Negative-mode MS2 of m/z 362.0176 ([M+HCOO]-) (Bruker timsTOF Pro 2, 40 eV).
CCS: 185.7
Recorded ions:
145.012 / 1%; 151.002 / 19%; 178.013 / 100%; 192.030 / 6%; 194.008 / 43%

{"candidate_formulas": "C12H12FNO4S2 (+0.7 ppm), C8H8F4N3O4P (+1.7 ppm), C10H9F2N5OS2 (-7.1 ppm), C8H8FN7O2S2 (+9.2 ppm); 72 CHNOPSFCl formulas within 10 ppm", "formula": "C12H12FNO4S2", "smiles": "O=S(=O)(CC(O)CO)c1nc(-c2ccc(F)cc2)cs1"}
